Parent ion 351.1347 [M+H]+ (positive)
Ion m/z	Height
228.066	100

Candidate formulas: C20H18N2O4 (+2.2 ppm), C14H20F2N2O6 (-4.3 ppm), C14H26ClF3O2S (-5.7 ppm); 85 CHNOPSFCl formulas within 10 ppm. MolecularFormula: C20H18N2O4. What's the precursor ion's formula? C20H19N2O4+. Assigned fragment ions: 228.066 C13H10NO3+. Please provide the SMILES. c1cc(C)cc(O)c1NC(=O)c1ccc(C)c(NC(=O)c2ccco2)c1. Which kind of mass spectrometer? Bruker timsTOF Pro 2. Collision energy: 20 eV. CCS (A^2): 188.5.
